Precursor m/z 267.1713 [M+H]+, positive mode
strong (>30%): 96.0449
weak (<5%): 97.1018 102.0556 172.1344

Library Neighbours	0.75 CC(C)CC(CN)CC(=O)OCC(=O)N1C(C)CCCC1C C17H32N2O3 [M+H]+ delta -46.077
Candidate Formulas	C11H23FN2O4 (-0.6 ppm), C14H22N2O3 (+3.7 ppm), C12H24F2N2S (+4.5 ppm), C12H19FN6 (-5.6 ppm); 13 CHNOPSFCl formulas within 10 ppm
Formula	C14H22N2O3
Fragments	97.1018 C7H13+; 96.0449 C5H6NO+
Smiles	Cc1cnc(COCC(=O)N2C(C)CCC2(C)C)o1
Name	2-[(5-methyl-1,3-oxazol-2-yl)methoxy]-1-(2,2,5-trimethylpyrrolidin-1-yl)ethan-1-one
Instrument	Bruker timsTOF Pro 2
Collision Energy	40 eV
